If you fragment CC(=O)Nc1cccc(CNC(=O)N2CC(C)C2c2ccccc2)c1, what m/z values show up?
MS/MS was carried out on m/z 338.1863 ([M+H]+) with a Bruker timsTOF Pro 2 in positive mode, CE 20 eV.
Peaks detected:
strong (>30%): 148.0762 191.0822
medium (5-30%): 131.0860 149.0716 220.1084
weak (<5%): 338.1866
